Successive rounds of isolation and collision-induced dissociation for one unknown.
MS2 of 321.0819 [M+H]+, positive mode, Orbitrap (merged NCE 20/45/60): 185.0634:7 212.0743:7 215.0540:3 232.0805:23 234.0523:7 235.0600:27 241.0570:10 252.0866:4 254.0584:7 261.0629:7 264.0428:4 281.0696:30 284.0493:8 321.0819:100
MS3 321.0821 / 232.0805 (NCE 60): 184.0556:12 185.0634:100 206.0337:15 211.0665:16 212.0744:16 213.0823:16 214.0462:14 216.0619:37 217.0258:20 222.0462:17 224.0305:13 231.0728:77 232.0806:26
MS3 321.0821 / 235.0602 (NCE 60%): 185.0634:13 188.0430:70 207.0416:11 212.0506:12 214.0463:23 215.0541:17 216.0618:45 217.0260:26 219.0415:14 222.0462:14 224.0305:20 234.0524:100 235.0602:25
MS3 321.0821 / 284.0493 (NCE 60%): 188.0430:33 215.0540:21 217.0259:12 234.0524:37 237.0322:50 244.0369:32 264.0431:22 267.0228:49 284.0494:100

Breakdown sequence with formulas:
C14H11F6N2+, minus CHF4 gives C13H10F2N2+
C14H11F6N2+, minus CH3F3N gives C13H8F3N+
C14H11F6N2+, minus FH4N gives C14H7F5N+
Based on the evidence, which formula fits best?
C14H10F6N2
Q: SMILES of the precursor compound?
Nc1ccc(-c2ccc(N)cc2C(F)(F)F)c(C(F)(F)F)c1
